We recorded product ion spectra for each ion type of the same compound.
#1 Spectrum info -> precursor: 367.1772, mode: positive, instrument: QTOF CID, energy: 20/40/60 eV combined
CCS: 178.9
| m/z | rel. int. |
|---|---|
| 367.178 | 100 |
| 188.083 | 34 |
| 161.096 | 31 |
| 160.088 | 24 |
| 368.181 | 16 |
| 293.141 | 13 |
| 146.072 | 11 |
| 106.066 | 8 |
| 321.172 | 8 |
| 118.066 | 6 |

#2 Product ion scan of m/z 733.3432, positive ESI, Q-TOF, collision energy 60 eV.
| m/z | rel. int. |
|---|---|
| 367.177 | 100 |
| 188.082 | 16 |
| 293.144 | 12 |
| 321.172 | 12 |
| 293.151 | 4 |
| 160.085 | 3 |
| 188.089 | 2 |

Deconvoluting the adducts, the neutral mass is 366.1699 from 367.1772 as [M+H]+; 366.1680 from 733.3432 as [2M+H]+.
1. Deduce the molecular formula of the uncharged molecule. C20H22N4O3
2. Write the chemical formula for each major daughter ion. from the [M+H]+ precursor, 293.141 C17H17N4O+, 188.083 C10H10N3O+, 160.088 C9H10N3+, 146.072 C8H8N3+, 106.066 C7H8N+
3. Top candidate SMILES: Cc1cc(C(=O)Nc2ccc(CC(C)C(=O)O)cc2)c2c(C)nn(C)c2n1
